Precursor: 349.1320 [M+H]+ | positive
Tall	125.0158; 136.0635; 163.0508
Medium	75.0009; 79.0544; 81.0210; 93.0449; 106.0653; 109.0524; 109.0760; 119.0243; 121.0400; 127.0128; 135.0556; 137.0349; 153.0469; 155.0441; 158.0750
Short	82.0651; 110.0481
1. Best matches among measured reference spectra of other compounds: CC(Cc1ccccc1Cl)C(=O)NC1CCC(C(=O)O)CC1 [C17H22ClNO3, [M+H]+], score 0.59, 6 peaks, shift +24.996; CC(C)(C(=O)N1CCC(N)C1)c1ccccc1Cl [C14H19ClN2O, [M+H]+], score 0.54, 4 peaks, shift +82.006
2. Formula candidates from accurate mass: C13H24ClF3N2OS (-0.8 ppm), C18H21ClN2O3 (+1.9 ppm), C10H26FN4O2PS2 (+8.2 ppm); 90 CHNOPSFCl formulas within 10 ppm
3. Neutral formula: C18H21ClN2O3
4. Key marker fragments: 125.0158 = chlorobenzyl
5. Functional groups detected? amide, methoxy, benzene ring, pyridine, aryl chloride
6. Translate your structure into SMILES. COCCn1cc(NC(=O)C(C)(C)c2cccc(Cl)c2)ccc1=O
7. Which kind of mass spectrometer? Bruker timsTOF Pro 2
8. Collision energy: 60 eV
9. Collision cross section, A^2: 188.9
